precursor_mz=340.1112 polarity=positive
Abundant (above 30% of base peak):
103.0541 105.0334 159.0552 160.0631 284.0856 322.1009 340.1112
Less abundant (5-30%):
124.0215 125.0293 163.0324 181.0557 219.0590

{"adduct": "[M+H]+", "neutral_mass": "339.1041", "formula": "C18H17N3O2S", "groups": "amide, thioether, benzene ring", "smiles": "CCC(=O)Nc1ccc(SCc2nnc(-c3ccccc3)o2)cc1", "name": "N-(4-{[(5-PHENYL-1,3,4-OXADIAZOL-2-YL)METHYL]SULFANYL}PHENYL)PROPANAMIDE", "instrument": "Orbitrap ID-X", "collision_energy": "30% (normalized)"}
